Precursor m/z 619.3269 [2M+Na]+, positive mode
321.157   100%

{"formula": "C18H22N2O2", "instrument": "Bruker timsTOF Pro 2", "collision_energy": "20 eV", "ccs": "259.4"}
